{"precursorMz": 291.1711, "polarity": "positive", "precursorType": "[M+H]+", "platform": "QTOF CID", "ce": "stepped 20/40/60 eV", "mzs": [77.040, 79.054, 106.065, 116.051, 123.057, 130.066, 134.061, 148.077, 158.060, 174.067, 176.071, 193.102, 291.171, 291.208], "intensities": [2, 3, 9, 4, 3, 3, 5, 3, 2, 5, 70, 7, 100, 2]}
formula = C16H22N2O3
name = N-(4,4-dimethyloxolan-3-yl)-4-(acetamidomethyl)benzamide
smiles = CC(=O)NCc1ccc(C(=O)NC2COCC2(C)C)cc1
